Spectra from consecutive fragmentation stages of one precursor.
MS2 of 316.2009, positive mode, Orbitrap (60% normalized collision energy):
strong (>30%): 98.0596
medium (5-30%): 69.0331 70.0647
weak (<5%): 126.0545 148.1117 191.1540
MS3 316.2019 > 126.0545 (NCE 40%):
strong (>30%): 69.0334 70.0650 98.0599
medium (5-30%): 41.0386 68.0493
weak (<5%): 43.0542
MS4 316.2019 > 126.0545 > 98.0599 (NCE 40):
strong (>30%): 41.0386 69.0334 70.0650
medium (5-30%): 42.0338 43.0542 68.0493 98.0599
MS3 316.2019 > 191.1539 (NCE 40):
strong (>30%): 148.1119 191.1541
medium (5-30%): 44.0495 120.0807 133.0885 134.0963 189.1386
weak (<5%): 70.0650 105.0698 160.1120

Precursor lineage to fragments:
C18H26N3O2+ -(C12H18N2)-> C6H8NO2+ -(CO)-> C5H8NO+
C18H26N3O2+ -(C6H7NO2)-> C12H19N2+
Adduct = [M+H]+
Formula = C18H25N3O2
Class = Piperazines
Smiles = Cc1cccc(C)c1N1CCN(C(=O)CN2CCCC2=O)CC1
